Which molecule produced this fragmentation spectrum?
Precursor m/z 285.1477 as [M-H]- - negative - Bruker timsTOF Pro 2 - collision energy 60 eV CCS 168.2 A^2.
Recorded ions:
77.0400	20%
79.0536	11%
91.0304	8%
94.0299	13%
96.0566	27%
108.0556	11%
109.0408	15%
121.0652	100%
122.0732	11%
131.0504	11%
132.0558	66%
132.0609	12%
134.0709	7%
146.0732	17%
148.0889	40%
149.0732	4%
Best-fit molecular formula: C14H18N6O
Propose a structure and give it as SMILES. Cc1nc(C2CCCCN2C(=O)c2nccnc2C)n[nH]1
